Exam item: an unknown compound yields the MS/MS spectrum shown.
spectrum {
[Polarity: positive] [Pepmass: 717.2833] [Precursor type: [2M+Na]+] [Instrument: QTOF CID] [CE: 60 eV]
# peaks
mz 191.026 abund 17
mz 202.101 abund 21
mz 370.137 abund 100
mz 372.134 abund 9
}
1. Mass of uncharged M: 347.1468
2. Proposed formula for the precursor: C36H44F2N6NaO2S2+
3. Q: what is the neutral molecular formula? C18H22FN3OS
4. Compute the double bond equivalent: 9
5. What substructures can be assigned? urea; benzene ring; thiazole; aryl fluoride
6. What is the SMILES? CCC(NC(=O)N(Cc1ccccc1F)C1CCC1)c1nccs1
